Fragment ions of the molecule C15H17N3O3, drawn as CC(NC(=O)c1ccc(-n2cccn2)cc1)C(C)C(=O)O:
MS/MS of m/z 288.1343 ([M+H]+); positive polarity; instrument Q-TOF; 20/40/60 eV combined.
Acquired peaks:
mz=83.050 int=2 C5H7O+, mz=89.038 int=7 C7H5+, mz=90.035 int=2 C6H4N+, mz=115.054 int=2, mz=116.050 int=21 C8H6N+, mz=117.045 int=7, mz=142.053 int=9 C9H6N2+, mz=143.061 int=25 C9H7N2+
mz=171.056 int=100 C10H7N2O+, mz=189.066 int=4, mz=270.125 int=3 C15H16N3O2+
Collision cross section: 167.9
